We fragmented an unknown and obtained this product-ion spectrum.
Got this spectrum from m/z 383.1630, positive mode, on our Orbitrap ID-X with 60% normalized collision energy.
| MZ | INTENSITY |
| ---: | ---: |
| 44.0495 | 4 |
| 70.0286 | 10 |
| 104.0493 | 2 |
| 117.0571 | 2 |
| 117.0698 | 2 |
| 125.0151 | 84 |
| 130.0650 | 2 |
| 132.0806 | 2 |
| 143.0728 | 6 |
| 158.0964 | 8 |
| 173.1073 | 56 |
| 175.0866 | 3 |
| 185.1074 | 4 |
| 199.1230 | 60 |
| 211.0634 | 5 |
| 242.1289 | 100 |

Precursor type [M+H]+; M(neutral) = 383.1630 - 1.0073 = 382.1557 Da.
formula_candidates=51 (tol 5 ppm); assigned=C21H23ClN4O; error=-0.8 ppm; rdbe=12
Main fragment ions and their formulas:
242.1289 C14H16N3O+, loss of C7H8ClN
211.0634 C10H12ClN2O+, loss of C11H12N2
199.1230 C13H15N2+, loss of C8H9ClN2O
185.1074 C12H13N2+, loss of C9H11ClN2O
173.1073 C11H13N2+, loss of C10H11ClN2O
125.0151 C7H6Cl+, loss of C14H18N4O; chlorobenzyl
70.0286 C3H4NO+, loss of C18H20ClN3
44.0495 C2H6N+, loss of C19H18ClN3O
Bond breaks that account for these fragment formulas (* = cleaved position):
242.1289 *C(=O)NCCn1nc(C)c(-c2ccccc2)c1C
211.0634 *CCNC(=O)NCc1ccc(Cl)cc1
199.1230 *CCn1nc(C)c(-c2ccccc2)c1C
185.1074 *Cn1nc(C)c(-c2ccccc2)c1C
The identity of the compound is Cc1nn(CCNC(=O)NCc2ccc(Cl)cc2)c(C)c1-c1ccccc1, formula C21H23ClN4O.
